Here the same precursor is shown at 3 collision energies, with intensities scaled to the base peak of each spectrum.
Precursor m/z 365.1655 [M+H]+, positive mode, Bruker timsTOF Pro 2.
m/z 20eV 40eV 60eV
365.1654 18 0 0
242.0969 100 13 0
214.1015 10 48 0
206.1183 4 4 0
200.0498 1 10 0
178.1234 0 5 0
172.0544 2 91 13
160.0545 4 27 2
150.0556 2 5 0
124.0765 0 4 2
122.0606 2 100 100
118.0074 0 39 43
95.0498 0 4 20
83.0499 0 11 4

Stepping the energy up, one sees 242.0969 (C10H16N3O2S+) lose its lead to 122.0606 (C7H8NO+).
Question: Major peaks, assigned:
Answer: 242.0969 C10H16N3O2S+; 214.1015 C9H16N3OS+; 172.0544 C6H10N3OS+; 160.0545 C5H10N3OS+; 122.0606 C7H8NO+; 118.0074 C2H4N3OS+; 95.0498 C6H7O+; 83.0499 C5H7O+
Question: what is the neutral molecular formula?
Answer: C17H24N4O3S
Question: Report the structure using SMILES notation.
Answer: CCCn1c(O)nnc1SC(C(=O)Nc1ccc(OC)cc1)C(C)C
